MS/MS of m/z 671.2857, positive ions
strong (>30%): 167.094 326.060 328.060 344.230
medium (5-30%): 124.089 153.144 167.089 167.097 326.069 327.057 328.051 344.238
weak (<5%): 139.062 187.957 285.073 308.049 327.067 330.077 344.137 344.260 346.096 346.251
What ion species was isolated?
[2M+H]+
What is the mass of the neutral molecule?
335.1382
Suggest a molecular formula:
C18H17N5O2
Give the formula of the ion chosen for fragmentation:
C36H35N10O4+
Translate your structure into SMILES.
CNC(=O)c1ccc(NC(=O)c2cccc(-n3ccnn3)c2)c(C)c1
MS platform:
Bruker timsTOF Pro 2
Energy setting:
40 eV
CCS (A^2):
246.2
